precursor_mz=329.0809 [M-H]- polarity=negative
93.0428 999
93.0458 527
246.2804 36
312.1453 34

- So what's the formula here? C16H15ClN4O2
- Precursor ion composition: C16H14ClN4O2-
- Assign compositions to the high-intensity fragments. 93.0458 C5H5N2-
- Suggested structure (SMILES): NC(=O)c1ccc(NC(=O)N2CCc3cc(Cl)ccc3C2)cn1
- Instrument: Bruker timsTOF Pro 2
- Which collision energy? 60 eV
- CCS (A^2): 203.1
